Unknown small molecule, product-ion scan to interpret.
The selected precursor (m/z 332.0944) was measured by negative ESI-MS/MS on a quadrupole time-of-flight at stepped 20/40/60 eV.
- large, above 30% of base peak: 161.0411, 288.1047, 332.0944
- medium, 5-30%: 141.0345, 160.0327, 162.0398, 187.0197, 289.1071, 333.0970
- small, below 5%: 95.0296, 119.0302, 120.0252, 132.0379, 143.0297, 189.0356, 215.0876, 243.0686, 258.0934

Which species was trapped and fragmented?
[M-H]-
Deduce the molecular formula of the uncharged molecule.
C17H16FNO5
Structure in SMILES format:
O=C(NC1(C(=O)O)CCOCC1)c1ccc(-c2ccc(F)cc2)o1
